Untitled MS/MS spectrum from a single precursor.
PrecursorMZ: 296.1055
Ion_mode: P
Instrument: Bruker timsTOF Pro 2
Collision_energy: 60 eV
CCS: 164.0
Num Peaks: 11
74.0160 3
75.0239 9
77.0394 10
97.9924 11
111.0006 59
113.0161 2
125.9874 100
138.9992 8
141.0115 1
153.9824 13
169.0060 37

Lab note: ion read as [M+H]+, so M = 296.1055 - 1.0073 = 295.0982 Da.
The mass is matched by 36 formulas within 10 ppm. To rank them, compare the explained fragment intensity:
C15H18ClNO3 +2.4 ppm, 91%
C9H16F2N5O2P -9.3 ppm, 80%
C9H19ClN5O2P +5.9 ppm, 77%
Top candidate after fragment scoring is C15H18ClNO3 at +2.4 ppm with RDBE 7.
The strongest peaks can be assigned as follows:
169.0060 C8H6ClO2+, loss of C7H13NO
153.9824 C7H3ClO2+, loss of C8H16NO
125.9874 C6H3ClO+, loss of C9H16NO2
111.0006 C6H4Cl+, loss of C9H15NO3
97.9924 C5H3Cl+, loss of C10H16NO3
Give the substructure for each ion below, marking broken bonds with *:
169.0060 *C(=O)c1ccc(Cl)cc1OC
153.9824 *Oc1cc(Cl)ccc1C(*)=O
125.9874 *Oc1cc(Cl)ccc1*
111.0006 *c1ccc(Cl)cc1*
Conclusion: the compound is COc1cc(Cl)ccc1C(=O)N1CCC12CCCOC2, formula C15H18ClNO3.
